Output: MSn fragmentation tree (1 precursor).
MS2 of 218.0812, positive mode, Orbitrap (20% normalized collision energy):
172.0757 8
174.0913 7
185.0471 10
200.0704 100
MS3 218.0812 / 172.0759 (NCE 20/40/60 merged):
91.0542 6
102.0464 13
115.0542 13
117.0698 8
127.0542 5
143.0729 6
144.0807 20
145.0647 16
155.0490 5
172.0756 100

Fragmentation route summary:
C12H12NO3+, minus CH2O2 gives C11H10NO+
Adduct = [M+H]+
Formula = C12H11NO3
Smiles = COc1ccccc1-c1c[nH]cc1C(=O)O
